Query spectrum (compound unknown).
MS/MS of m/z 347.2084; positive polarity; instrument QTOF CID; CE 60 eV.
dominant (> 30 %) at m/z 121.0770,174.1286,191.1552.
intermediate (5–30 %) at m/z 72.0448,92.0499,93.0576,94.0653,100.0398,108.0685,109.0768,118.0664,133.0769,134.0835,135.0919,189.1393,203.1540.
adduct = [M+H]+
formula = C18H26N4O3
smiles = c1cc(NC(=O)CNC(=O)CNC(C)=O)cc(N2CCCCCC2)c1
